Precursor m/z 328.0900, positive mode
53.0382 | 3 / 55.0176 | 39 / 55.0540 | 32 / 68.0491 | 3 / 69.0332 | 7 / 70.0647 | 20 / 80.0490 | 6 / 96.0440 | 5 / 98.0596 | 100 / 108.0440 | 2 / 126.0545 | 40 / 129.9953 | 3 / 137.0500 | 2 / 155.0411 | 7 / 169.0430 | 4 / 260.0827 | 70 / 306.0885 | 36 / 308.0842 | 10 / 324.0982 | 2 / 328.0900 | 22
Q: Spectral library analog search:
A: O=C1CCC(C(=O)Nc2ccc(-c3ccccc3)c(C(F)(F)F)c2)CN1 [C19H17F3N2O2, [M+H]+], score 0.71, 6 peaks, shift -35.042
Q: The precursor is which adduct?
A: [M+H]+
Q: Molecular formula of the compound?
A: C14H12F3N3O3
Q: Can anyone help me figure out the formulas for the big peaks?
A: 260.0827 C13H11FN3O2+; 98.0596 C5H8NO+; 70.0647 C4H8N+; 55.0540 C4H7+; 55.0176 C3H3O+
Q: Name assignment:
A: 4-{3-[5-(difluoromethoxy)-2-fluorophenyl]-1,2,4-oxadiazol-5-yl}piperidin-2-one
Q: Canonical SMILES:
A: O=C1CC(c2nc(-c3cc(OC(F)F)ccc3F)no2)CCN1
Q: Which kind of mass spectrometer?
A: Orbitrap ID-X
Q: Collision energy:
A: merged NCE 20/30/60
